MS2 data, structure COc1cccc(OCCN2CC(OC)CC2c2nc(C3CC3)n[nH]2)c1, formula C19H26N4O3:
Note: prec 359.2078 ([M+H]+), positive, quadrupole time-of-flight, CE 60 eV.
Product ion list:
Large: 94.066. Medium: 77.040 / 78.035 / 91.055 / 93.058 / 96.082 / 110.072 / 125.060 / 151.076 / 218.119. Small: 108.058 / 123.081.
CCS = 185.9
